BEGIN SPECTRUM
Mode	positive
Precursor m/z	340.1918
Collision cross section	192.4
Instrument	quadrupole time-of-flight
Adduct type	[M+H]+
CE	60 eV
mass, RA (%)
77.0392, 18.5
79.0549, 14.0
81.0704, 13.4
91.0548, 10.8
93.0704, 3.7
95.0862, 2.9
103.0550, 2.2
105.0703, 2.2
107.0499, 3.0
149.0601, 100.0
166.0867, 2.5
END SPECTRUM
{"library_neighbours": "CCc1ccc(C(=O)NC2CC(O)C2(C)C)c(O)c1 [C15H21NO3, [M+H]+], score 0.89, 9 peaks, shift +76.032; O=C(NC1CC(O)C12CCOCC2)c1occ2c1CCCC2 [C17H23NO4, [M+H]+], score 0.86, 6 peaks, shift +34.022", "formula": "C21H25NO3", "fragments": "149.0601 C9H9O2+, 91.0548 C7H7+, 81.0704 C6H9+, 79.0549 C6H7+, 77.0392 C6H5+", "diagnostic_ions": "77.0392 = phenyl", "smiles": "O=C(NC1CCC(Oc2ccccc2)CC1)c1occ2c1CCCC2", "name": "N-[(1r,4r)-4-phenoxycyclohexyl]-4,5,6,7-tetrahydro-2-benzofuran-1-carboxamide"}
